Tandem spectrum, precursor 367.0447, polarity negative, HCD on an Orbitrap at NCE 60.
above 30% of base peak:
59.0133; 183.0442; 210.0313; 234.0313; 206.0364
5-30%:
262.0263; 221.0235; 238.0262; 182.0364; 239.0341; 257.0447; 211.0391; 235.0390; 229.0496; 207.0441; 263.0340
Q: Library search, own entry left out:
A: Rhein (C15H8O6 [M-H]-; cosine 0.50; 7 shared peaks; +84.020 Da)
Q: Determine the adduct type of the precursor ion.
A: [M-H]-
Q: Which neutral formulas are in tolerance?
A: C15H20Cl2FO3P (+2.3 ppm), C19H12O8 (-3.4 ppm), C11H14ClFN4O7 (-4.2 ppm); 88 CHNOPSFCl formulas within 5 ppm
Q: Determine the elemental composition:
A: C19H12O8
Q: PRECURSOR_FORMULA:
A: C19H11O8-
Q: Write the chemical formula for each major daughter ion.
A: 234.0313 C15H6O3-; 206.0364 C14H6O2-; 59.0133 C2H3O2-
Q: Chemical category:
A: Benzenoids > Anthracenes > Anthracenecarboxylic acids and derivatives
Q: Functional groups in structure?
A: carboxylic acid; ester; ketone; benzene ring
Q: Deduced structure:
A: CC(=O)Oc1cccc2c1C(=O)c1c(OC(C)=O)cc(C(=O)O)cc1C2=O
Q: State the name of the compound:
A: Diacerein
